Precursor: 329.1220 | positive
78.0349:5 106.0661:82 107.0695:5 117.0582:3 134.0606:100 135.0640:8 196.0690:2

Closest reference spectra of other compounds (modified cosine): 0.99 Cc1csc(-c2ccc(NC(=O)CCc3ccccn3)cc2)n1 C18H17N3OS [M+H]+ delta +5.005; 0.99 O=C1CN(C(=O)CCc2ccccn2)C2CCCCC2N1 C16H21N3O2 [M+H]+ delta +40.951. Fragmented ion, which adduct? [M+H]+. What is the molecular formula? C17H14F2N4O. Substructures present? amide; benzene ring; pyridine; pyrazole; aryl fluoride. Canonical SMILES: O=C(CCc1ccccn1)Nc1cc(-c2cccc(F)c2F)n[nH]1. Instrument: Bruker timsTOF Pro 2. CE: 40 eV. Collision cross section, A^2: 179.1.
